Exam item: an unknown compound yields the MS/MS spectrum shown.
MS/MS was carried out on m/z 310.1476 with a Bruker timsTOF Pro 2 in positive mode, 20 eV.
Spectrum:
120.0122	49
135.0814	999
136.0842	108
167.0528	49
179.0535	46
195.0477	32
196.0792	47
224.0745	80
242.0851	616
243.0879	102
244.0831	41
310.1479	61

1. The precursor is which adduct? [M+H]+
2. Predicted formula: C16H23NO3S
3. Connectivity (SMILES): CCOc1cccc(CNC(=O)CS(=O)C2CCCC2)c1
